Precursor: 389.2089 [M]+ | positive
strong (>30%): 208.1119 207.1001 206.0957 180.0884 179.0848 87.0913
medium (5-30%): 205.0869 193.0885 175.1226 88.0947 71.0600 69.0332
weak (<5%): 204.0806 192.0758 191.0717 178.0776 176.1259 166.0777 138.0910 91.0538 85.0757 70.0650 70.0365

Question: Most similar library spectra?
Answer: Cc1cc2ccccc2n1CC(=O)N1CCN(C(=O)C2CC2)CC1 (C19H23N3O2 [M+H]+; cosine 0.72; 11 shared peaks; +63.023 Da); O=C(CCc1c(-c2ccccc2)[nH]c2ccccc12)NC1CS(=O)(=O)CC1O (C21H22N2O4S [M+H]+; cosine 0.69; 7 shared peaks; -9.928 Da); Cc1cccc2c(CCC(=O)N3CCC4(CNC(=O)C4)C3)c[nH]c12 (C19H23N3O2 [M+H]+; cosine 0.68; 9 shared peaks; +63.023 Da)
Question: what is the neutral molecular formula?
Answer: C24H27N3O2
Question: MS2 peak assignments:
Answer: 208.1119 C15H14N+; 207.1001 C10H13N3O2+; 206.0957 C15H12N+; 193.0885 C14H11N+; 180.0884 C9H12N2O2+; 179.0848 C14H11+; 87.0913 C4H11N2+; 69.0332 C4H5O+
Question: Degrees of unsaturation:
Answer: 13
Question: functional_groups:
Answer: amide; aniline nitrogen; benzene ring; piperazine
Question: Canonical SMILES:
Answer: O=C(C1CC1)N1CCN(C(=O)C(c2ccccc2)N2CCc3ccccc32)CC1
Question: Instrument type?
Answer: Orbitrap ID-X
Question: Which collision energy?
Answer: NCE 60
